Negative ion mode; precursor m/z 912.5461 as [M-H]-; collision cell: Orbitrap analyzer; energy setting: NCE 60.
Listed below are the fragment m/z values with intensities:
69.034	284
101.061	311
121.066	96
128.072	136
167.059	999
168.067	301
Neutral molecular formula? C51H79NO13
Proper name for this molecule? Seco Rapamycin
Connectivity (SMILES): C1CC(C)C(O)(C(=O)C(=O)N2CCCCC2C(=O)O)OC1CC(OC)C(C)=CC=CC=CC(C)CC(C)C(=O)C(OC)C(O)C(C)=CC(C)C(=O)C=CC(C)CC1CCC(O)C(OC)C1
